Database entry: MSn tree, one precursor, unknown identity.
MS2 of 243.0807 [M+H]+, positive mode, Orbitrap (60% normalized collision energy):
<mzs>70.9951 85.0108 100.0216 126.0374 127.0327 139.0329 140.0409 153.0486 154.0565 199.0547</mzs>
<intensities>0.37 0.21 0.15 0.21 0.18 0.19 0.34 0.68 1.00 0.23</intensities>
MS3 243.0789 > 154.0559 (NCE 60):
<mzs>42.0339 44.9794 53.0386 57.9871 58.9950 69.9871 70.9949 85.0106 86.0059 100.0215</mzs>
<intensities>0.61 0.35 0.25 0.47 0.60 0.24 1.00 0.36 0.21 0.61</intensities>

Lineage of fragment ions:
C10H15N2O3S+ -(C3H5O3)-> C7H10N2S+
Chemical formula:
C10H14N2O3S
Output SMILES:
Cc1nc(N2CCOCC2)sc1CC(=O)O
